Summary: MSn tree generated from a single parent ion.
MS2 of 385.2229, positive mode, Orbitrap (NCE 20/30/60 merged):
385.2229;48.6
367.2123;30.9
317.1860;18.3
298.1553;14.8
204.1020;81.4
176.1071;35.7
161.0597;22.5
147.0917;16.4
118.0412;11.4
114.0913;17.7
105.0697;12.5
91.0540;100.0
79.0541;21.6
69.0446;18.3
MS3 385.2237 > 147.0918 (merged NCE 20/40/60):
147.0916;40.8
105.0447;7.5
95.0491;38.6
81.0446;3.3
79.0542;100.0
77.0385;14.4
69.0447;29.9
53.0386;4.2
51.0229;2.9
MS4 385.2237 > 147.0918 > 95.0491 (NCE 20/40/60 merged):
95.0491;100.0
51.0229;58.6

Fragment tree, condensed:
C21H29N4O3+ -(C12H18N2O3)-> C9H11N2+
Adduct	[M+H]+
Formula	C21H28N4O3
Smiles	C1(NCc2ccc(C(=O)N3CCOCC3)cc2)CC(Cn2cccn2)CC1O
